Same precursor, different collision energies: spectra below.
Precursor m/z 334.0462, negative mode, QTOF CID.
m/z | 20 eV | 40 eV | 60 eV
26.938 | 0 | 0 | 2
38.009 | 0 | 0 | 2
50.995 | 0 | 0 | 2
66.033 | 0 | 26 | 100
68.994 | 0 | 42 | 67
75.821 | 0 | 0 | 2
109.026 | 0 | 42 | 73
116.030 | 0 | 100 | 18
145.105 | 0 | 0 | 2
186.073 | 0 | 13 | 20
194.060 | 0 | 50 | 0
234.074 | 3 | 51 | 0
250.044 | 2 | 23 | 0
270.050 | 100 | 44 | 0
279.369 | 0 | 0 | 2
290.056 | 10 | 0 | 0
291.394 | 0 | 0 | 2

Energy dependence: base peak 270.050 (C13H11ClF2NO-) at low CE -> 66.033 (C4H4N-) at high CE.
adduct	[M-H]-
formula	C14H13ClF3NO3
smiles	N1(C(=O)c2ccc(C)cc2Cl)CCC(C(=O)O)(C(F)(F)F)C1
